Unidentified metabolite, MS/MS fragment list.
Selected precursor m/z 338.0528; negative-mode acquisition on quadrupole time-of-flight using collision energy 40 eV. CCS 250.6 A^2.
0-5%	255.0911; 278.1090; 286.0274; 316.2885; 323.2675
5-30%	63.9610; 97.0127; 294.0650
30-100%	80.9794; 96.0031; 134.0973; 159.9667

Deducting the [M-H]- adduct from the precursor gives 338.0528 + 1.0073 = 339.0601 Da.
Mass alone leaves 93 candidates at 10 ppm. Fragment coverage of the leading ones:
C15H17NO4S2 +0.5 ppm, 98%
C12H18FNO5S2 -2.9 ppm, 98%
C10H18ClN5O2S2 +3.0 ppm, 98%
Equal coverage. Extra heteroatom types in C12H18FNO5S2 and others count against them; C15H17NO4S2 stands (+0.5 ppm, RDBE 8).
Main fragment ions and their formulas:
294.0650 C14H16NO2S2-, loss of carbon dioxide (CO2)
159.9667 C5H4O2S2-, loss of C10H12NO2
134.0973 C9H12N-, loss of C6H4O4S2
97.0127 C5H5S-, loss of C10H11NO4S
96.0031 C5H4S-, loss of C10H12NO4S
80.9794 C4HS-, loss of C11H15NO4S
63.9610 O2S-, loss of C15H16NO2S
It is 5-[(2,3-dimethylphenyl)(methyl)sulfamoyl]-3-methylthiophene-2-carboxylic acid, C15H17NO4S2; SMILES string Cc1cc(S(=O)(=O)N(C)c2cccc(C)c2C)sc1C(=O)O.
